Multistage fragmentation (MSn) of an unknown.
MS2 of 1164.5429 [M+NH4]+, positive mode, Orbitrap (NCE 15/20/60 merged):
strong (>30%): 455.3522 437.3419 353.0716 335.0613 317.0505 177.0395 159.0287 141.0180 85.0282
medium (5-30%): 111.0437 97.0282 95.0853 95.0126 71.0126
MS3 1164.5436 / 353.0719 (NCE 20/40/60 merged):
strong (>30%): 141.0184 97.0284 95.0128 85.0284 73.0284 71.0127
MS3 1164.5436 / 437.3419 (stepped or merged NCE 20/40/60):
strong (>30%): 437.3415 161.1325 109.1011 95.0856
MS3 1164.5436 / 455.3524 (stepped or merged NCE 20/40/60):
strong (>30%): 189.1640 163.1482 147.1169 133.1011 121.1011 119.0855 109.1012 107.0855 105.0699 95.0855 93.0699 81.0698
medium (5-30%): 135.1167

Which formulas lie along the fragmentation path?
C54H86NO26+, minus C24H41NO24 gives C30H45O2+
C54H86NO26+, minus C24H39NO23 gives C30H47O3+
{"formula": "C54H82O26", "smiles": "CC1OC(OC2C(OC3C(OC4C(OC5CCC6(C)C(CCC7(C)C6CC=C6C8CC(C)(C(=O)O)CCC8(C)CCC67C)C5(C)CO)OC(C(=O)O)C(O)C4O)OC(C(=O)O)C(O)C3O)OC(C(=O)O)C(O)C2O)C(O)C(O)C1O"}
